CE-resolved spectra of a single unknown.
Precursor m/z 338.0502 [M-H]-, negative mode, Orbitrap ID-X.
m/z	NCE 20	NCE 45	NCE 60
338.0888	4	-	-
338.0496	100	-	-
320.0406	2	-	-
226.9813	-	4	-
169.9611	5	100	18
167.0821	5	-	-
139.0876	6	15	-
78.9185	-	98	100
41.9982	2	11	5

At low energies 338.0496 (C14H17BrN3O2-) dominates the spectrum; 78.9185 (Br-) does so at high energies.
Q: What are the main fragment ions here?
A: 169.9611 C6H5BrN-; 139.0876 C7H11N2O-; 78.9185 Br-; 41.9982 CNO-
Q: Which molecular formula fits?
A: C14H18BrN3O2
Q: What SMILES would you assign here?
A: c1(NC(=O)CN2CCC(C(N)=O)CC2)ccc(Br)cc1
